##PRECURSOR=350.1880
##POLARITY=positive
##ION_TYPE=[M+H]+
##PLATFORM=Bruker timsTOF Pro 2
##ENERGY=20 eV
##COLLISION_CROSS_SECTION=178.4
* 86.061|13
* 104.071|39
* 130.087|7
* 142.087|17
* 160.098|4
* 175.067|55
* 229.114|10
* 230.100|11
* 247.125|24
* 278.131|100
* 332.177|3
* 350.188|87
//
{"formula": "C18H24FN3O3", "smiles": "CN(C)C(=O)COCC1CN(c2cccc(F)c2C#N)CC(C)(C)O1"}
